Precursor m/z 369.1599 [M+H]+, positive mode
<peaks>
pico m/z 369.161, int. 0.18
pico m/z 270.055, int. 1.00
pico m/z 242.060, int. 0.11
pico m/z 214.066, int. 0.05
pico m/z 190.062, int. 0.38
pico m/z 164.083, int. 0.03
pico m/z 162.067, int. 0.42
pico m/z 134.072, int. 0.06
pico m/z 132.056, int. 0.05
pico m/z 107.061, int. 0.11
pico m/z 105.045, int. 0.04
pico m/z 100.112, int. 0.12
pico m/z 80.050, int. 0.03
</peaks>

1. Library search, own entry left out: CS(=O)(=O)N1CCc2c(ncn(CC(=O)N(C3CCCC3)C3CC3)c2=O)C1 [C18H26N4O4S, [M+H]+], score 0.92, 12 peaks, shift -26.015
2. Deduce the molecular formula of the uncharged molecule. C16H24N4O4S
3. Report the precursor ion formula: C16H25N4O4S+
4. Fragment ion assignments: 270.055 C10H12N3O4S+, 190.062 C9H8N3O2+, 162.067 C8H8N3O+
5. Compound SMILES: n1(CC(=O)N(CC)CC(=C)C)cnc2c(c1=O)CCN(S(C)(=O)=O)C2
6. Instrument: Bruker timsTOF Pro 2
7. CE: stepped 20/40/60 eV
8. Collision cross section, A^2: 190.2
